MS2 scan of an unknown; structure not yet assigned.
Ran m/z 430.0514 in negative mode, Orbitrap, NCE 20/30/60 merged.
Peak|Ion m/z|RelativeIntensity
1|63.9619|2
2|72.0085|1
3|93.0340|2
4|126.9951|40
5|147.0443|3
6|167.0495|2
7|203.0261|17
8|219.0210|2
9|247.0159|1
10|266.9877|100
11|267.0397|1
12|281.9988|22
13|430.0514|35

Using [M-H]-, the arithmetic 430.0514 + 1.0073 gives 431.0587 Da for M.
Mass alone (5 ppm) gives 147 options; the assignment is C21H18ClNO5S, error -1.7 ppm, RDBE 13.
Main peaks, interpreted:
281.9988 C12H9ClNO3S-, loss of C9H8O2
266.9877 C12H8ClO3S-, loss of C9H9NO2
203.0261 C12H8ClO-, loss of C9H9NO4S
126.9951 C6H4ClO-, loss of C15H13NO4S
Putative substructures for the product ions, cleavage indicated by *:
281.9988 *NS(=O)(=O)c1ccc(Oc2ccccc2Cl)cc1
266.9877 *S(=O)(=O)c1ccc(Oc2ccccc2Cl)cc1
203.0261 *c1ccc(Oc2ccccc2Cl)cc1
126.9951 *Oc1ccccc1Cl
Formula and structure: C21H18ClNO5S; O=C(O)C(Cc1ccccc1)NS(=O)(=O)c1ccc(Oc2ccccc2Cl)cc1
